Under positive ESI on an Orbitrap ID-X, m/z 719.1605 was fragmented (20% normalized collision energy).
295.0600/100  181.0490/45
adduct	[M+H]+
formula	C36H30O16
fragments	295.0600 C17H11O5+, 181.0490 C9H9O4+
np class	Shikimates and Phenylpropanoids / Lignans
smiles	O=C(OC(Cc1ccc(O)c(O)c1)C(=O)O)C1=Cc2cc(O)c(O)cc2C(c2ccc(O)c(O)c2)C1C(=O)OC(Cc1ccc(O)c(O)c1)C(=O)O
name	Rabdosiin
